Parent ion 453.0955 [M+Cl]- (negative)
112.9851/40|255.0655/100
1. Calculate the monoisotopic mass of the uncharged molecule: 418.1264
2. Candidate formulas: C21H22O9 (-0.7 ppm), C24H25Cl2FO (-1.3 ppm), C10H23F5N6O2S2 (+4.0 ppm), C13H25F6N2O2PS (-4.2 ppm); 110 CHNOPSFCl formulas within 5 ppm
3. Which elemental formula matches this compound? C21H22O9
4. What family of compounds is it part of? Phenylpropanoids and polyketides > Flavonoids
5. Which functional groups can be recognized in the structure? ketone; phenol; alcohol; glycoside; benzene ring
6. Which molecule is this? Pinocembrin-7-O-D-glucoside
7. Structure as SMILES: O=C1CC(c2ccccc2)Oc2cc(OC3OC(CO)C(O)C(O)C3O)cc(O)c21
8. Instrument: Orbitrap ID-X
9. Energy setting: stepped or merged NCE 15/20/60
